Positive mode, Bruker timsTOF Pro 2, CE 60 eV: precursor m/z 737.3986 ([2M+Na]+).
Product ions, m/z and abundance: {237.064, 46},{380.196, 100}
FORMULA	C20H27N3O3
RDBE	9
GROUPS	urea; benzene ring; pyridine; morpholine
SMILES	CC(C)CC1COCCN1C(=O)NCc1cc2ccccc2n(C)c1=O
